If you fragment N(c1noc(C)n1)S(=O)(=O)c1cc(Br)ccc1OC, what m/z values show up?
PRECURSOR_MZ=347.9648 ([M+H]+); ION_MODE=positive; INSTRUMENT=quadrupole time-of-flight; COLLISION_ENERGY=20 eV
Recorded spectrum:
above 30% of base peak: m/z 248.9217
5-30%: m/z 156.9649,184.9602,200.9544,78.0462,77.0384,106.0411,154.9492
below 5%: m/z 347.9657,105.0341
